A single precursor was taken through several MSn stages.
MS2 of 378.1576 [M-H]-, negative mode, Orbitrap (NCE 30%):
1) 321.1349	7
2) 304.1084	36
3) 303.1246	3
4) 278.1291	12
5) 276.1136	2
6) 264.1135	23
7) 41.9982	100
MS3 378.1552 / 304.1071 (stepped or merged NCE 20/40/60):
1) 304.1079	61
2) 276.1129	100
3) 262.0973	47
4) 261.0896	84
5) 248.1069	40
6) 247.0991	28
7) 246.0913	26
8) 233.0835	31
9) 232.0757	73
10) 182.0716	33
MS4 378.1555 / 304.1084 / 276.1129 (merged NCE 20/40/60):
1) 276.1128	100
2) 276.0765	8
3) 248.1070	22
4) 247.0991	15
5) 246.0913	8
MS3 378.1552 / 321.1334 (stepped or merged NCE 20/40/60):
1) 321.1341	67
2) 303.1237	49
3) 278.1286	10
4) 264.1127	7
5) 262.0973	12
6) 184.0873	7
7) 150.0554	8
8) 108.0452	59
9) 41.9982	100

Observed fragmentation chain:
C20H20N5O3-, minus C2H6N2O gives C18H14N3O2-, minus CO gives C17H14N3O-
C20H20N5O3-, minus C2H3NO gives C18H17N4O2-
{"formula": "C20H21N5O3", "smiles": "CNC(=O)NC(=O)Cn1c2c(c(=O)n3nc(-c4cccc(C)c4)cc13)CCC2"}
